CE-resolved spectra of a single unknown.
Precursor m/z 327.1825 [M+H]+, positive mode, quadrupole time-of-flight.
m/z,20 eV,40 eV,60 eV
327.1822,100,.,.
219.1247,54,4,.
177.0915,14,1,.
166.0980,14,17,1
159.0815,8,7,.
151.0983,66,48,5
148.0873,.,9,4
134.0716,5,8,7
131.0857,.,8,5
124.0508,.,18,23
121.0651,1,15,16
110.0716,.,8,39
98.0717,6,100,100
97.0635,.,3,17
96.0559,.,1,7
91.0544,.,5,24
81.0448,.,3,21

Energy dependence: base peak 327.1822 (C18H23N4O2+) at low CE -> 98.0717 (C4H8N3+) at high CE.
formula	C18H22N4O2
smiles	C(CC#N)n1nc(C)cc1NC(=O)CCCOc1ccccc1C
